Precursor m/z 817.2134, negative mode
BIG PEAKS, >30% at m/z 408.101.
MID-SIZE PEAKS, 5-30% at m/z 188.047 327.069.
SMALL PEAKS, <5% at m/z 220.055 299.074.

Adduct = [2M-H]-
Formula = C21H19N3O4S
Smiles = Cc1c(O)ccc2c(CSc3nnc(C4CC4)n3Cc3ccco3)cc(=O)oc12
Instrument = Bruker timsTOF Pro 2
Collision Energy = 20/40/60 eV combined
Ccs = 264.9
